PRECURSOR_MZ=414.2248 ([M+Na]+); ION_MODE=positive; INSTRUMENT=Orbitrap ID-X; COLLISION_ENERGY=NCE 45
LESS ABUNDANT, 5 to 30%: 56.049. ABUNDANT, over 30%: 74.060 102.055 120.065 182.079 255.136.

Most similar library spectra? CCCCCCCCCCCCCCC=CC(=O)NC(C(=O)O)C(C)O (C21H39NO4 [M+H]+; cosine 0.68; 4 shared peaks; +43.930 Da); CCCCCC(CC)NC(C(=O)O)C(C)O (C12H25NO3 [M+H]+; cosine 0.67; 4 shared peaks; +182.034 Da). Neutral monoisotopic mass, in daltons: 391.2359. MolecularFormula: C22H33NO5. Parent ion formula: C22H33NNaO5+. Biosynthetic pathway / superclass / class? Terpenoids / Sesquiterpenoids / Drimane sesquiterpenoids. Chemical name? Purpuride. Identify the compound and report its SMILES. CC(=O)NC(C(=O)OC1CCC(C)(C)C2CCC3=C(COC3=O)C12C)C(C)C.
